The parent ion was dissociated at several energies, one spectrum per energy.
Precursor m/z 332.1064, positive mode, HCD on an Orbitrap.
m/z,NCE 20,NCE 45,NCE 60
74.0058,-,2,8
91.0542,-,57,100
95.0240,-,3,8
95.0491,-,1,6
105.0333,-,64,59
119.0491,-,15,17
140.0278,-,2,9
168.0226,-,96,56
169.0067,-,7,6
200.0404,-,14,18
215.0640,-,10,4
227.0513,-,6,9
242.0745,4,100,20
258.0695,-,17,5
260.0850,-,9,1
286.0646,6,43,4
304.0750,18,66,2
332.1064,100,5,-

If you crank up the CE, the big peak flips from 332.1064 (C16H18N3O3S+) to 91.0542 (C7H7+).
Anyone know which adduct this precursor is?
[M+H]+
Write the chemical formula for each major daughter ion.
304.0750 C14H14N3O3S+, 286.0646 C14H12N3O2S+, 258.0695 C13H12N3OS+, 242.0745 C13H12N3S+, 168.0226 C6H6N3OS+, 119.0491 C8H7O+, 105.0333 C7H5O+, 91.0542 C7H7+
From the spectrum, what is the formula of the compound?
C16H17N3O3S
State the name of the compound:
ethyl 2-(methylsulfanyl)-4-[(2-oxo-2-phenylethyl)amino]-5-pyrimidinecarboxylate
SMILES:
c1nc(SC)nc(NCC(=O)c2ccccc2)c1C(=O)OCC
